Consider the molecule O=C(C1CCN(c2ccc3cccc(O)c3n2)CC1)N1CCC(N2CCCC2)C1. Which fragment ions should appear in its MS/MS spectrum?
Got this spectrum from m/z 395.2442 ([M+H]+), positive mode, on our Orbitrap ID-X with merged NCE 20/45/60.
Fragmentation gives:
67.0541 / 4% C5H7+;
70.0649 / 4% C4H8N+;
96.0805 / 5% C6H10N+;
113.1071 / 9% C6H13N2+;
141.1386 / 7% C8H17N2+;
173.0709 / 100% C10H9N2O+;
174.1277 / 6%;
199.0864 / 11% C12H11N2O+;
211.0866 / 3% C13H11N2O+;
225.1023 / 7% C14H13N2O+;
226.1101 / 6% C14H14N2O+;
227.1180 / 38% C14H15N2O+;
237.1022 / 5% C15H13N2O+;
255.1129 / 75% C15H15N2O2+;
317.2222 / 6%;
395.2435 / 51% C23H31N4O2+
